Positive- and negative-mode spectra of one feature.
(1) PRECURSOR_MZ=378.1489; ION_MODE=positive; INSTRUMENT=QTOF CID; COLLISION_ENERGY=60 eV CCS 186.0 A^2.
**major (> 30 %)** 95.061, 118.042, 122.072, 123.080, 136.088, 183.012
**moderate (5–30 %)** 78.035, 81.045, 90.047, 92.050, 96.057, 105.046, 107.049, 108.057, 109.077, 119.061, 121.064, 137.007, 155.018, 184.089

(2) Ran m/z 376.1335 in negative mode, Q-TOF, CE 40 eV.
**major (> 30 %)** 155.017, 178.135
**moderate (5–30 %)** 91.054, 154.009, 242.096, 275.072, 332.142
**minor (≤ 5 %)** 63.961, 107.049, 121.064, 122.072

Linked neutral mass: 377.1416 from 378.1489 as [M+H]+, 377.1408 from 376.1335 as [M-H]-
FORMULA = C18H23N3O4S
FRAGMENTS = from the [M-H]- precursor, 332.142 C17H22N3O2S-; 242.096 C10H16N3O2S-; 178.135 C10H16N3-; 155.017 C7H7O2S-; 154.009 C5H4N3OS-
SMILES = OC(=O)c1cc(S(=O)(=O)Nc2cnn(CC(C)C)c2C2CC2)ccc1C
